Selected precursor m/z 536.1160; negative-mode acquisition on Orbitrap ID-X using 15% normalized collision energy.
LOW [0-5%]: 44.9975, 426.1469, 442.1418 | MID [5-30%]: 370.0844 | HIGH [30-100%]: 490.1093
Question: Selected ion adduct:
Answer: [M+HCOO]-
Question: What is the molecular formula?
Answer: C22H25N3O6S2
Question: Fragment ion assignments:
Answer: 490.1093 C22H24N3O6S2-
Question: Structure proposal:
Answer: COc1ccc(N2C(=O)C(C)(C)CS2(=O)=O)cc1S(=O)(=O)NCCc1c[nH]c2ccccc12
